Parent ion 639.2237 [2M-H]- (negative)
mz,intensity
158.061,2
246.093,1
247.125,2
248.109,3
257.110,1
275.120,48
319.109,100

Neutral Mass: 320.1161
Formula: C19H16N2O3
Fragments: 319.109 C19H15N2O3-, 275.120 C18H15N2O-, 248.109 C17H14NO-
Smiles: N#CCc1cccc(C(=O)N2Cc3ccccc3CC2C(=O)O)c1
Instrument: Bruker timsTOF Pro 2
Collision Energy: 40 eV
Ccs: 246.5
